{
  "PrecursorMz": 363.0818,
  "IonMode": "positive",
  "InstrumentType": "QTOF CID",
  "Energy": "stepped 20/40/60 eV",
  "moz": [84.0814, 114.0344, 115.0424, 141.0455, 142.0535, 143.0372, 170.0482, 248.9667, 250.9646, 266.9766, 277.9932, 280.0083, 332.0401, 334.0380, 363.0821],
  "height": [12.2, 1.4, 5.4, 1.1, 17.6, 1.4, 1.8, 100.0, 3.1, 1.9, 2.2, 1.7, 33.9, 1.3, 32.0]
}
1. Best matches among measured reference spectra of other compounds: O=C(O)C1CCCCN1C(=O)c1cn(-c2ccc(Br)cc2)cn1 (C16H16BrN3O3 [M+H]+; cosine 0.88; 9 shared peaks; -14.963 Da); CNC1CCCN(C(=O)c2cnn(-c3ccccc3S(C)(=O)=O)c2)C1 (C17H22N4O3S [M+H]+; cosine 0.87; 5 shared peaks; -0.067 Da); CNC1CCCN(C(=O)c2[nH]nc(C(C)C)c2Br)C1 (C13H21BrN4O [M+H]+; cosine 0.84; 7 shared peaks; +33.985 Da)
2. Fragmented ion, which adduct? [M+H]+
3. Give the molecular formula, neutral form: C16H19BrN4O
4. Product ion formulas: 332.0401 C15H15BrN3O+, 248.9667 C10H6BrN2O+, 142.0535 C9H6N2+, 84.0814 C5H10N+
5. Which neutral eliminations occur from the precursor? CH5N (methylamine) to 332.0401
6. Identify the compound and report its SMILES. c1cc(C(=O)N2CCCC(NC)C2)nn1-c1cccc(Br)c1
